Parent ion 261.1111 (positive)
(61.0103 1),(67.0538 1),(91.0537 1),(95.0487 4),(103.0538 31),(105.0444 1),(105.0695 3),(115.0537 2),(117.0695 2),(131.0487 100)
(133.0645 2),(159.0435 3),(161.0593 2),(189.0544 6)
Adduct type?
[M+H]+
Candidate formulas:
C10H17ClN4O2 (-0.7 ppm), C10H16F4O3 (+1.0 ppm), C16H17FS (+1.2 ppm), C8H13FN6O3 (+1.9 ppm), C15H16O4 (-4.0 ppm); 10 CHNOPSFCl formulas within 5 ppm
Neutral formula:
C15H16O4
What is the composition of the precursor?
C15H17O4+
Based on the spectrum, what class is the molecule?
Phenylpropanoids and polyketides / Coumarins and derivatives
Biosynthesis-based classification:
Shikimates and Phenylpropanoids / Coumarins / Simple coumarins
Name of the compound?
Isomeranzin
Tentative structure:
COc1ccc2ccc(=O)oc2c1CC(=O)C(C)C
MS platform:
Orbitrap ID-X
Energy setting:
NCE 60
